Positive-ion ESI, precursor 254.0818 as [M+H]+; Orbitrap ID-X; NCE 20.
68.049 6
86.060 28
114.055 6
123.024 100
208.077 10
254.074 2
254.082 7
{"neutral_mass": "253.0750", "formula": "C12H12FNO4", "neutral_losses": "CH2O2 (formic acid (or H2O + CO)) to 208.077", "smiles": "O=C(O)C1CC(O)CN1C(=O)c1ccc(F)cc1"}
